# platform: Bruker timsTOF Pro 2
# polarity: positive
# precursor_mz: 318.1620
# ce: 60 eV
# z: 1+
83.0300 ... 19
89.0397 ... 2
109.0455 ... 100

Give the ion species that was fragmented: [M+H]+
Formula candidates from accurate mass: C8H22F2N7O2P (+2.1 ppm), C17H20FN3O2 (+2.4 ppm), C14H24ClF4N (+4.4 ppm), C12H21ClFN7 (+5.1 ppm), C9H25ClFN7S (-5.5 ppm); 31 CHNOPSFCl formulas within 10 ppm
Chemical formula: C17H20FN3O2
Precursor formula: C17H21FN3O2+
Total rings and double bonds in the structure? 9
Inferred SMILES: Cc1cc(C(=O)N2CCN(Cc3ccc(F)cc3)CC2C)no1
Title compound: 4-[(4-fluorophenyl)methyl]-2-methyl-1-(5-methyl-1,2-oxazole-3-carbonyl)piperazine
